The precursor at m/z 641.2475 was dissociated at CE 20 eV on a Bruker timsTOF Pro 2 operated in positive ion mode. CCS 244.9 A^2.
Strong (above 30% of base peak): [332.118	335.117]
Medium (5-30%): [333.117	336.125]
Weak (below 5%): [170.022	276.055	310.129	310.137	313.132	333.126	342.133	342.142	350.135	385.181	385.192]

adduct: [2M+Na]+
formula: C15H17F2N3O2
fragments: 332.118 C15H17F2N3NaO2+
smiles: Fc1cc(NC(=O)c2cnn(C)c2)cc(F)c1OC(C)(C)C
